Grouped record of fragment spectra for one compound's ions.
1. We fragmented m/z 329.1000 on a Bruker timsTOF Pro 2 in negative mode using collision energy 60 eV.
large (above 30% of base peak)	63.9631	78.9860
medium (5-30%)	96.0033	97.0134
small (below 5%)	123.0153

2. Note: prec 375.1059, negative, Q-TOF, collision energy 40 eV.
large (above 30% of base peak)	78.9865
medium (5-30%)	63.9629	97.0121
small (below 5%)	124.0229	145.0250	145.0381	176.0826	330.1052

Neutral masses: 330.1073 from 329.1000 as [M-H]-; 330.1077 from 375.1059 as [M+HCOO]-.
FORMULA: C14H22N2O3S2
FRAGMENTS: from the [M+HCOO]- precursor, 97.0121 C5H5S-, 78.9865 CH3O2S-, 63.9629 O2S-
SMILES: Cc1ccsc1CNC(=O)N1CCCC(S(C)(=O)=O)CC1
NAME: 4-methanesulfonyl-N-[(3-methylthiophen-2-yl)methyl]azepane-1-carboxamide
